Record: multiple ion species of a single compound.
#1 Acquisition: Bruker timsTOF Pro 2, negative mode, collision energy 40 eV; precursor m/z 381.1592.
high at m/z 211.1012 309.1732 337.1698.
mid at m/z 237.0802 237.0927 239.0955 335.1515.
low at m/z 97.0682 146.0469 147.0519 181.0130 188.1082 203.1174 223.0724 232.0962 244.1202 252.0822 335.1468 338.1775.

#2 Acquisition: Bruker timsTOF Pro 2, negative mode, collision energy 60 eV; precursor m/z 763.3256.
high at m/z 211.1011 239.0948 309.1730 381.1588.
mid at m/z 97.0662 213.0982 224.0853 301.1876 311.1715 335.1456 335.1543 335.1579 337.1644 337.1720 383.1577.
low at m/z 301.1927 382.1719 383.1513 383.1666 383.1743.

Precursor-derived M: 382.1665 from 381.1592 as [M-H]-; 382.1664 from 763.3256 as [2M-H]-.
{"formula": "C19H27ClN2O4", "fragments": "from the [2M-H]- precursor, 381.1588 C19H26ClN2O4-; 309.1730 C17H26ClN2O-; 239.0948 C12H16ClN2O-; 224.0853 C12H15ClNO-; 211.1011 C11H16ClN2-", "smiles": "C(=O)(c1cc(NC(=O)CC(C)(C)C)ccc1Cl)N(CC(=O)O)C(C)CC"}
